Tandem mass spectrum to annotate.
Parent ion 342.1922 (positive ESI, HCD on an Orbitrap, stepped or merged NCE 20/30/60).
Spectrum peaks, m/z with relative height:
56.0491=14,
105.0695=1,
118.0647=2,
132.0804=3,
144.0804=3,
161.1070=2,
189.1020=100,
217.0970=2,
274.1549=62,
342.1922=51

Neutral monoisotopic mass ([M+H]+): 342.1922 - 1.0073 = 341.1849 Da
15 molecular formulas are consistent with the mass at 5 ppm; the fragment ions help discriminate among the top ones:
C18H23N5O2 -0.7 ppm, 100%
C9H25FN9O2P -1.1 ppm, 97%
C15H27ClF3N3 +1.1 ppm, 94%
C10H25ClFN9O -1.6 ppm, 94%
C13H24ClN9 +1.8 ppm, 66%
Highest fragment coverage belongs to C18H23N5O2, which deviates by -0.7 ppm and has RDBE 10.
Given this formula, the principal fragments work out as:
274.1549 C15H20N3O2+, loss of C3H4N2
189.1020 C11H13N2O+, loss of C7H11N3O
144.0804 C10H10N+, loss of C8H14N4O2
56.0491 C3H6N+, loss of C15H18N4O2
Substructures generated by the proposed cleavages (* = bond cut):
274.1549 *CCCNC(=O)CN1CCN(c2ccc(C)cc2)C1=O
189.1020 *CN1CCN(c2ccc(C)cc2)C1=O
56.0491 *CCCN*
With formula C18H23N5O2, the structure that explains the spectrum is N1(CC(=O)NCCCn2ccnc2)CCN(c2ccc(C)cc2)C1=O.
